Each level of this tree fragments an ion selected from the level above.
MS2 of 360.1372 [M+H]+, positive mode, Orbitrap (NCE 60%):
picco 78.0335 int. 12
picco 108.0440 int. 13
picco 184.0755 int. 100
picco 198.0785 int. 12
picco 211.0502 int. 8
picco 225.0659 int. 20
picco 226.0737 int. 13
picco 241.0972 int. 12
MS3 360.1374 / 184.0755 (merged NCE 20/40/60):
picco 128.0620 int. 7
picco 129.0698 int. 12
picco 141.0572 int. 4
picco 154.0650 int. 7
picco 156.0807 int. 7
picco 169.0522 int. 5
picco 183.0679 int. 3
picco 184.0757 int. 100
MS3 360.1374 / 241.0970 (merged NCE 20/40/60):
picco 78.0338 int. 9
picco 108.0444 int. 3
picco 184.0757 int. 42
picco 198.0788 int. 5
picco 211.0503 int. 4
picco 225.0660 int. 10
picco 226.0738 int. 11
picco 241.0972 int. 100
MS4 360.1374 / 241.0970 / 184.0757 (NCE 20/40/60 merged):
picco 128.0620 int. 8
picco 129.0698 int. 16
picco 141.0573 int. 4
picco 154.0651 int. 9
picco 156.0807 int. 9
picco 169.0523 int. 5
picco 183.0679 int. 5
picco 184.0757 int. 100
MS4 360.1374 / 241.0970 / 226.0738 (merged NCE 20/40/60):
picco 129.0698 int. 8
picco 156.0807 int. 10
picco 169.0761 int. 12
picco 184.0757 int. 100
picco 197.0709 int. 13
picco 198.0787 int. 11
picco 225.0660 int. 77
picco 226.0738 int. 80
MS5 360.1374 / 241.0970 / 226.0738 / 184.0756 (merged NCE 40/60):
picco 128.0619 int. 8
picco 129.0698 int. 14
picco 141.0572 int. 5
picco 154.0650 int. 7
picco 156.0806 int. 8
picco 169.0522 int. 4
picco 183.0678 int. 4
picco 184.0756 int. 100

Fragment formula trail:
C18H22N3O3S+, minus C4H9NOS gives C14H13N2O2+, minus C2H3NO gives C12H10NO+
C18H22N3O3S+, minus C4H9NOS gives C14H13N2O2+, minus CH3 gives C13H10N2O2+, minus CNO gives C12H10NO+
1. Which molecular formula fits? C18H21N3O3S
2. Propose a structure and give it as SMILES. S1(=O)(=NCc2cccc(NC(=O)c3ncccc3OC)c2)CCCC1
